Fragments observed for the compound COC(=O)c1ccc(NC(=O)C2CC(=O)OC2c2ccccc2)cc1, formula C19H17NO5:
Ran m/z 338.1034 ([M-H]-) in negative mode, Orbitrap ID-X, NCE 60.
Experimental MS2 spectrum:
30-100%: 150.055 [C8H8NO2-],204.066 [C11H10NO3-]
5-30%: 41.998 [CNO-],53.003 [C3HO-],99.008 [C4H3O3-],121.029 [C7H5O2-],135.032 [C7H5NO2-],145.053 [C9H7NO-],161.060 [C10H9O2-],173.047 [C10H7NO2-],189.055 [C11H9O3-],232.061 [C12H10NO4-]
0-5%: 80.998 [C4HO2-],122.024,146.037 [C9H6O2-],147.044 [C9H7O2-]
